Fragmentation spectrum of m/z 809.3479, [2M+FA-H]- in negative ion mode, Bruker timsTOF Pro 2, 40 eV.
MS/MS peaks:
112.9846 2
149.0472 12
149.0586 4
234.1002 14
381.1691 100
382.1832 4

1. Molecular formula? C19H22N6O3
2. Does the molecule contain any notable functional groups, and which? urea, benzene ring, morpholine, pyrazole
3. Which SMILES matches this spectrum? CCc1cccc(NC(=O)N2CCOCC2c2noc(-c3cnn(C)c3)n2)c1
4. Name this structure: N-(3-ethylphenyl)-3-[5-(1-methyl-1H-pyrazol-4-yl)-1,2,4-oxadiazol-3-yl]morpholine-4-carboxamide
